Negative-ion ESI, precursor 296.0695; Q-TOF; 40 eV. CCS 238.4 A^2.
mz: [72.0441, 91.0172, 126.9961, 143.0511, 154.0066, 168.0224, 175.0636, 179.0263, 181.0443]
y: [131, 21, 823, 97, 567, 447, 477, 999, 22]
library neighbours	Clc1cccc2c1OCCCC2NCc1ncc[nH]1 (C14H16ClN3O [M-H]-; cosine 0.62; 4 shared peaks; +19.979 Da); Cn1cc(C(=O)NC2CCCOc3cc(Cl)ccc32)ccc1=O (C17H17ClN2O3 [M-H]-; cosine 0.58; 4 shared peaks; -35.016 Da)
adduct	[M-H]-
neutral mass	297.0768
candidate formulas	C14H16ClNO4 (0.0 ppm), C13H16NO5P (+0.6 ppm), C12H12FN3O5 (+2.3 ppm), C15H11N3O4 (+6.1 ppm), C9H16FN3O5S (-9.1 ppm); 43 CHNOPSFCl formulas within 10 ppm
formula	C14H16ClNO4
fragments	179.0263 C10H8ClO-; 175.0636 C10H9NO2-; 168.0224 C8H7ClNO-; 154.0066 C7H5ClNO-; 126.9961 C6H4ClO-
groups	carboxylic acid, amide, benzene ring, aryl chloride
smiles	CC(C(=O)O)C(=O)NC1CCCOc2cc(Cl)ccc21
